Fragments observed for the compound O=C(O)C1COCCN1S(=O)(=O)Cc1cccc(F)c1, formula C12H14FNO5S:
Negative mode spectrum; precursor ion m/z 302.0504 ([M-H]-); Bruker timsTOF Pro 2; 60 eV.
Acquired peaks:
Tall | 108.0385 [C7H5F-] 109.0465 [C7H6F-]
Medium | 63.9637 [O2S-] 79.9568 [O3S-] 89.0391 [C7H5-] 89.0409 130.0486
Ion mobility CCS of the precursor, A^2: 162.1
